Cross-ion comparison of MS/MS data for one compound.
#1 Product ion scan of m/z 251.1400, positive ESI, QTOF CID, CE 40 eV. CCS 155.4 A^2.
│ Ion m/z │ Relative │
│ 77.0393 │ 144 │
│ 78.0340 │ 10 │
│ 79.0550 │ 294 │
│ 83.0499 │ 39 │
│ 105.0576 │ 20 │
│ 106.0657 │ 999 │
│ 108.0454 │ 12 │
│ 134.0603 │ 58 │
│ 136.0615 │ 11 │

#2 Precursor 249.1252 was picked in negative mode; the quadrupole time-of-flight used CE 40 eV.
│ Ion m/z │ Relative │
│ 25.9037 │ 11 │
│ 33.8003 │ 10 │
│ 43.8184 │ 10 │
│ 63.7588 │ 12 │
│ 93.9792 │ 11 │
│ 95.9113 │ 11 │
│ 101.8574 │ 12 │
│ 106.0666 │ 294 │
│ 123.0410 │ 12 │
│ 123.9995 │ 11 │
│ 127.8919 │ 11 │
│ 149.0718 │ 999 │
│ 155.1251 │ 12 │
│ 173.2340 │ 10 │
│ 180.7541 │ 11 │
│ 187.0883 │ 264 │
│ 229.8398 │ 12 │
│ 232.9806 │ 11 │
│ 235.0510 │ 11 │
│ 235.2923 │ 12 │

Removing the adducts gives 250.1327 from 251.1400 as [M+H]+, 250.1325 from 249.1252 as [M-H]-.
Question: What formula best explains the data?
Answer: C13H18N2O3
Question: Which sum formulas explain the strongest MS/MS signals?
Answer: from the [M+H]+ precursor, 134.0603 C8H8NO+; 106.0657 C7H8N+; 83.0499 C5H7O+; 77.0393 C6H5+
Question: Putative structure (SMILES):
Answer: O=C(NCC1(O)CCOC1)c1[nH]ccc1C1CC1
Question: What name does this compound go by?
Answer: 3-cyclopropyl-N-[(3-hydroxyoxolan-3-yl)methyl]-1H-pyrrole-2-carboxamide
